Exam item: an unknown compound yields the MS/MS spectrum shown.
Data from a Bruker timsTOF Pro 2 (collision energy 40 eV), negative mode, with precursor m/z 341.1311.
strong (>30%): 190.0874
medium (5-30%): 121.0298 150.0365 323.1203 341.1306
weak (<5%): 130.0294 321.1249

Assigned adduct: [M-H]-. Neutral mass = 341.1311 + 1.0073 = 342.1384 Da.
Formula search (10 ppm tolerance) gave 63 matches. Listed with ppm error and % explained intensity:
C12H19FN8OS -0.8 ppm, 100%
C19H19FN2O3 +1.2 ppm, 100%
C16H20F2N2O4 -2.2 ppm, 100%
C12H16F2N8O2 +5.7 ppm, 100%
Tied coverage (C19H19FN2O3 / C16H20F2N2O4). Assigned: C19H19FN2O3 | +1.2 ppm | RDBE 11
The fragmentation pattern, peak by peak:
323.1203 C19H16FN2O2-, loss of water (H2O)
321.1249 C19H17N2O3-, loss of hydrogen fluoride (FH)
190.0874 C11H12NO2-, loss of C8H6FNO
150.0365 C8H5FNO-, loss of C11H13NO2
130.0294 C8H4NO-, loss of C11H14FNO2
Give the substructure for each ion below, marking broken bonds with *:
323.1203 *CCN(CC*)C(=O)c1ccc(C(=O)Nc2cccc(F)c2C)cc1
321.1249 *c1cccc(NC(=O)c2ccc(C(=O)N3CCOCC3)cc2)c1C
190.0874 *c1ccc(C(=O)N2CCOCC2)cc1
150.0365 *C(=O)Nc1cccc(F)c1C
Everything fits N-(3-fluoro-2-methylphenyl)-4-(morpholine-4-carbonyl)benzamide, C19H19FN2O3, SMILES c1(C(=O)N2CCOCC2)ccc(C(=O)Nc2cccc(F)c2C)cc1.
